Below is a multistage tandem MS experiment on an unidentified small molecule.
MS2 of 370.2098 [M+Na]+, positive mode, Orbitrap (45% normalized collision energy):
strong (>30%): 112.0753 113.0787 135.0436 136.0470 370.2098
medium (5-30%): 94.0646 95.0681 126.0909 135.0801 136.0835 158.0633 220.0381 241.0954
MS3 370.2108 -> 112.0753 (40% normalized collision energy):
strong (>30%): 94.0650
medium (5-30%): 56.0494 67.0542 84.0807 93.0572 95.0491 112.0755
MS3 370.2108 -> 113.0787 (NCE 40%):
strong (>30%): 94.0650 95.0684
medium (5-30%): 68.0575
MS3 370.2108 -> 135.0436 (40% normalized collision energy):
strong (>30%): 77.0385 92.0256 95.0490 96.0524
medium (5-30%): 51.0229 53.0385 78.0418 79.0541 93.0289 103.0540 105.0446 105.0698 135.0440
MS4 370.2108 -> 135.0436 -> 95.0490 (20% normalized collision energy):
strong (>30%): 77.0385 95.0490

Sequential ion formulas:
C19H29N3NaO3+ -(C13H19N2NaO2)-> C6H10NO+
C19H29N3NaO3+ -(C11H22N3NaO)-> C8H7O2+ -(C2O)-> C6H7O+
From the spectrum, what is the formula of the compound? C19H29N3O3. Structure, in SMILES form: c1cccc(OC)c1C(=O)N1CCCN(CC(=O)N(CC)CC)CC1.
